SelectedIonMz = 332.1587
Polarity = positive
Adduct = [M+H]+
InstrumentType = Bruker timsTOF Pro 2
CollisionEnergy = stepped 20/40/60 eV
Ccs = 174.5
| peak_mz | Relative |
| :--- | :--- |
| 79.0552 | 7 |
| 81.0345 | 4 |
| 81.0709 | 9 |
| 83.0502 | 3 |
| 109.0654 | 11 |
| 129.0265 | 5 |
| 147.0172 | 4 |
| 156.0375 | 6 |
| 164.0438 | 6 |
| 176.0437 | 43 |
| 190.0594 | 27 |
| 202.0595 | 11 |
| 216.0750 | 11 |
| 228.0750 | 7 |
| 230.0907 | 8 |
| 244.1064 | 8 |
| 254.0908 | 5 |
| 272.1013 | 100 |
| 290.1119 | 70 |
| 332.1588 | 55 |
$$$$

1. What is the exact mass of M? 331.1508
2. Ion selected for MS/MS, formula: C15H21F3N3O2+
3. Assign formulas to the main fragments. 290.1119 C12H15F3N3O2+; 272.1013 C12H13F3N3O+; 202.0595 C8H7F3N3+; 190.0594 C7H7F3N3+; 176.0437 C6H5F3N3+
4. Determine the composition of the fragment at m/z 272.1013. C12H13F3N3O+
5. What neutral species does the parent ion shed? C3H6 (propene) to 290.1119
6. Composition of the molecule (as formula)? C15H20F3N3O2
7. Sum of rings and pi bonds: 6
8. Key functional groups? ester; aniline nitrogen; piperidine; pyrimidine; trifluoromethyl
9. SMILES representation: CC(C)OC(=O)CC1CCCN(c2nccc(C(F)(F)F)n2)C1
